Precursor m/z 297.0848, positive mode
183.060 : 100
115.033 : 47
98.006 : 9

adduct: [M+H]+
neutral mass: 296.0766
formula: C12H16N4OS2
fragments: 183.060 C8H11N2OS+; 115.033 C4H7N2S+; 98.006 C4H4NS+
smiles: CC(C)(C)c1cnc(NC(=O)NCc2nccs2)s1
instrument: Bruker timsTOF Pro 2
collision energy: 20 eV
ccs: 168.0
